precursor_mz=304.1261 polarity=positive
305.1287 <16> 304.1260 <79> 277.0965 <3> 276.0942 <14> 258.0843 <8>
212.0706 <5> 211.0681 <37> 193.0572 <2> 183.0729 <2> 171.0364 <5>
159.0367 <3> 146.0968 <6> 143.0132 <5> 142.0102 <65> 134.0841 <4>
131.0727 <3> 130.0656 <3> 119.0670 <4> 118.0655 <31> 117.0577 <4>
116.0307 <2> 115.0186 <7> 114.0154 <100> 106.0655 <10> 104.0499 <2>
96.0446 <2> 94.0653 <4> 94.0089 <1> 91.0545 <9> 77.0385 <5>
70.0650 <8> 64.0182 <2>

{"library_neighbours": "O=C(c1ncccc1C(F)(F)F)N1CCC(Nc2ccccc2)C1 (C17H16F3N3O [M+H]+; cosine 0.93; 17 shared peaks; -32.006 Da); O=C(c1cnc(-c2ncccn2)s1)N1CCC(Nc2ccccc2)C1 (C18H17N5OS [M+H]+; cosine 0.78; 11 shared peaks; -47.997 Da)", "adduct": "[M+H]+", "neutral_mass": "303.1183", "candidate_formulas": "C16H15F2N3O (+1.7 ppm), C12H21ClF3NO2 (-8.1 ppm), C13H19F2N3OS (-9.5 ppm); 33 CHNOPSFCl formulas within 10 ppm", "formula": "C16H15F2N3O", "fragments": "211.0681 C10H9F2N2O+; 142.0102 C6H2F2NO+; 114.0154 C5H2F2N+", "smiles": "O=C(c1ncc(F)cc1F)N1CCC(Nc2ccccc2)C1", "name": "1-(3,5-difluoropyridine-2-carbonyl)-N-phenylpyrrolidin-3-amine", "instrument": "Bruker timsTOF Pro 2", "collision_energy": "20/40/60 eV combined", "ccs": "166.8"}
